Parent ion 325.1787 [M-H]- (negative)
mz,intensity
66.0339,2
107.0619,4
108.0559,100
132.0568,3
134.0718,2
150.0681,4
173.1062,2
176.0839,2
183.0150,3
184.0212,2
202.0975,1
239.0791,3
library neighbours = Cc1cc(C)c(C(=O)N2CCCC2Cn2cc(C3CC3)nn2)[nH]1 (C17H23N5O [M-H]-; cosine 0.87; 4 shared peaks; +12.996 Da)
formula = C17H22N6O
fragments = 150.0681 C7H8N3O-; 108.0559 C5H6N3-; 107.0619 C6H7N2-
smiles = O=C(c1c[nH]nc1C1CC1)N1CCCC1Cn1cc(C2CC2)nn1
instrument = Bruker timsTOF Pro 2
collision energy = 40 eV
ccs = 193.5
